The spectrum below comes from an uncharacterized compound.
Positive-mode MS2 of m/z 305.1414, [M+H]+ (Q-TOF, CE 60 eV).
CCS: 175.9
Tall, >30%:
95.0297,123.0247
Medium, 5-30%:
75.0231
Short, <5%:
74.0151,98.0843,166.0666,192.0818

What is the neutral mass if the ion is [M+H]+? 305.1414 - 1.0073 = 304.1341 Da.
Mass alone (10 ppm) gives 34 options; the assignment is C15H17FN4O2, error +1.9 ppm, RDBE 9.
Working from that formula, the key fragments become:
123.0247 C7H4FO+, loss of C8H14N4O
95.0297 C6H4F+, loss of C9H14N4O2
75.0231 C6H3+, loss of C9H15FN4O2
Give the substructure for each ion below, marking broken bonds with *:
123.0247 *C(=O)c1cccc(F)c1
95.0297 *c1cccc(F)c1
75.0231 *c1cccc(*)c1
We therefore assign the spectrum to c1c(F)cccc1C(=O)N1CCN(Cc2nc(C)no2)CC1, a compound of formula C15H17FN4O2.
